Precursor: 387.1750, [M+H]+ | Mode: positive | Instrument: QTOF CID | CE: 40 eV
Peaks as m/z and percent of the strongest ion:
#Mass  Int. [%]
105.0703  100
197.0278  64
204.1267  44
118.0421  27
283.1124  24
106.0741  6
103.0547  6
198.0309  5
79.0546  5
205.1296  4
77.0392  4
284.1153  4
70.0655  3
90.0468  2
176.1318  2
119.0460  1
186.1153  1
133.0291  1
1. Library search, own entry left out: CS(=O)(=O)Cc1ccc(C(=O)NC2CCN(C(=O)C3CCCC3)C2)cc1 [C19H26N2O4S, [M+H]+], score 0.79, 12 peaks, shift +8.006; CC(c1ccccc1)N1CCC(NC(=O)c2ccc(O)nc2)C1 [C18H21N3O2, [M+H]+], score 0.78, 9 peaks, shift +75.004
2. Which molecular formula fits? C21H26N2O3S
3. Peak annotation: 204.1267 C12H16N2O+, 197.0278 C9H9O3S+, 118.0421 C8H6O+, 105.0703 C8H9+, 103.0547 C8H7+
4. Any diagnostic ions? 77.0392 = phenyl; 70.0655 = pyrrolinium (proline/pyrrolidine immonium)
5. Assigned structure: c1cc(C(=O)NC2CCN(C(C)c3ccccc3)C2)ccc1CS(C)(=O)=O
6. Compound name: 4-(methanesulfonylmethyl)-N-[1-(1-phenylethyl)pyrrolidin-3-yl]benzamide
